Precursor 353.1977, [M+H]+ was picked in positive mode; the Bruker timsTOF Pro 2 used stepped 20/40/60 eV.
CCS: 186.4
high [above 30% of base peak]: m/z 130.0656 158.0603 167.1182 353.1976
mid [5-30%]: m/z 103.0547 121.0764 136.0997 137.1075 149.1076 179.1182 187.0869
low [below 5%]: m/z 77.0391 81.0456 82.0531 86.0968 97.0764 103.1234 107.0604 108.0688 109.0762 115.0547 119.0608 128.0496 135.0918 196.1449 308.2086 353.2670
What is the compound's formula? C20H24N4O2. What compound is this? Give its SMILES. CCn1ccnc1C1OCCC1CNCc1cc2ccccc2nc1O.
